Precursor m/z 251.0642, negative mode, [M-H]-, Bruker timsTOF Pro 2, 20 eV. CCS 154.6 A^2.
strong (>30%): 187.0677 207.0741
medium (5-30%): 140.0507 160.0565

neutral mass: 252.0710
candidate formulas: C12H10F2N2O2 (+1.8 ppm), C9H11F3N2O3 (-2.8 ppm), C12H13FN2OS (-7.1 ppm), C6H13ClN6O3 (-9.1 ppm); 20 CHNOPSFCl formulas within 10 ppm
formula: C12H10F2N2O2
smiles: c1nn(-c2ccccc2C)c(C(F)F)c1C(=O)O
